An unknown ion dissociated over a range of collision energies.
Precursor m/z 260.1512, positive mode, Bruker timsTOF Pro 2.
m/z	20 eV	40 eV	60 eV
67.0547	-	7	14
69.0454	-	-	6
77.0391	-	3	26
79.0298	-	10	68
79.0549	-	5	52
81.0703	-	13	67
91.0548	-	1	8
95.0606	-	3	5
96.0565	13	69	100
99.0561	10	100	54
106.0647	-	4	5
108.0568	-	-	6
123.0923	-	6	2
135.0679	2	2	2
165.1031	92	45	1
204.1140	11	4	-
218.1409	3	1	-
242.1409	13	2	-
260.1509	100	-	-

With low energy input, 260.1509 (C13H18N5O+) is the prominent product ion; with high energy input, 96.0565 (C4H6N3+) is.
Adduct	[M+H]+
Fragments	242.1409 C13H16N5+; 165.1031 C9H13N2O+; 99.0561 C4H7N2O+; 96.0565 C4H6N3+; 81.0703 C6H9+; 79.0549 C6H7+; 79.0298 C4H3N2+; 77.0391 C6H5+
Formula	C13H17N5O
Smiles	Cc1nnc(CC2CCC(Nc3cnccn3)C2)o1
Name	N-[(1S,3R)-3-[(5-methyl-1,3,4-oxadiazol-2-yl)methyl]cyclopentyl]pyrazin-2-amine
